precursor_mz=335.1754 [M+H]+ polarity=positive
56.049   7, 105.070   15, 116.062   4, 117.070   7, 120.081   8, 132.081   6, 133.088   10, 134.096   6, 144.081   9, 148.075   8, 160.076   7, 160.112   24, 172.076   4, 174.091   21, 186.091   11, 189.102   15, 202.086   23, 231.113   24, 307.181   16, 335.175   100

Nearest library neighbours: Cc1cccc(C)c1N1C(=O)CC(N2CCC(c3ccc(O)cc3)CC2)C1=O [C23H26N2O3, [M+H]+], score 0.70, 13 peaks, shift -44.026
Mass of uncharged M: 334.1681
Which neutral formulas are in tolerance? C21H22N2O2 (0.0 ppm), C13H23F5N2O2 (+0.5 ppm), C10H25ClF2N6O2 (-4.3 ppm); 20 CHNOPSFCl formulas within 5 ppm
Write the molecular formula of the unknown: C21H22N2O2
Which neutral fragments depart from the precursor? CO (carbon monoxide) to 307.181
Any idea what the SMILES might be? Cc1ccc(N2C(=O)CC(N3CCc4ccccc4C3)C2=O)cc1C
Instrument: Orbitrap ID-X
Collision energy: NCE 20/45/60 merged
